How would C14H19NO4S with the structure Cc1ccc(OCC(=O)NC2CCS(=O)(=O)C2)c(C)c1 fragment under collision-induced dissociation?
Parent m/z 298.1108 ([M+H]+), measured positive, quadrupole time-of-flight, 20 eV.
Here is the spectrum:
105.0700 10
135.0813 100
136.0440 8
148.0436 88
150.0386 5
163.0764 11
280.1012 10
298.1095 22
CCS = 172.5
